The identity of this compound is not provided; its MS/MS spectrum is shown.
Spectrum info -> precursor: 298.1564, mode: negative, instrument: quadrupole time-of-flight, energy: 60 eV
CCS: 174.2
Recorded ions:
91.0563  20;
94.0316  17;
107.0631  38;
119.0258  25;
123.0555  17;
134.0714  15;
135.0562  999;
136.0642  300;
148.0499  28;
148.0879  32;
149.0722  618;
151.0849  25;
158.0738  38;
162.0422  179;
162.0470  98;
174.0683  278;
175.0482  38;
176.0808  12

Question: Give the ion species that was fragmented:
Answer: [M-H]-
Question: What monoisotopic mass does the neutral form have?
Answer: 299.1634
Question: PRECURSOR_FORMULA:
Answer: C17H20N3O2-
Question: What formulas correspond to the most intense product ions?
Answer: 174.0683 C9H8N3O-, 162.0422 C8H6N2O2-, 158.0738 C9H8N3-, 149.0722 C8H9N2O-, 148.0879 C8H10N3-, 136.0642 C7H8N2O-, 135.0562 C7H7N2O-, 107.0631 C6H7N2-
Question: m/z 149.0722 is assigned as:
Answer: C8H9N2O-
Question: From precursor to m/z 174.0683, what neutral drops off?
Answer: C8H12O
Question: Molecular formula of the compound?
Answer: C17H21N3O2
Question: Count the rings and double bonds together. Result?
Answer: 9
Question: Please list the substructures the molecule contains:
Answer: amide, benzene ring, pyrimidine
Question: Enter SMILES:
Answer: Cc1nc(C)c(CCC(=O)NCCc2ccccc2)c(=O)[nH]1
Question: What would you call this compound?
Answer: 3-(2,4-dimethyl-6-oxo-1,6-dihydropyrimidin-5-yl)-N-(2-phenylethyl)propanamide
